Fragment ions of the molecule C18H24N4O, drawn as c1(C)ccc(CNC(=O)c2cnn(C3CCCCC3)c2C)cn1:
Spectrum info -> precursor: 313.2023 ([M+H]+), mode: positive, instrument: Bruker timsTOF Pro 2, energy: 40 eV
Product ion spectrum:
peak	Peak m/z	INTENSITY (%)	Ion
1	77.0388	2	C6H5+
2	94.0658	3	C6H8N+
3	106.0656	60	C7H8N+
4	109.0401	100	C5H5N2O+
5	121.0765	3	C7H9N2+
6	123.0922	27	C7H11N2+
7	124.0765	2
8	149.0711	5	C8H9N2O+
9	191.1187	14	C11H15N2O+
10	213.1136	7	C12H13N4+
11	231.1246	66	C12H15N4O+
12	313.2017	4	C18H25N4O+
CCS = 189.5
